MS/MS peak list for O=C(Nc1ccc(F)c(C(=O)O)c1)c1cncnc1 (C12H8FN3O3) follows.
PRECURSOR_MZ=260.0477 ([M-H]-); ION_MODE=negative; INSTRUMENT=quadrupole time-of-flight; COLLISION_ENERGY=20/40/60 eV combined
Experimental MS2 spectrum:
79.030 0.94,
116.016 0.04,
122.037 0.04,
136.020 1.00,
216.058 0.68,
260.047 0.41
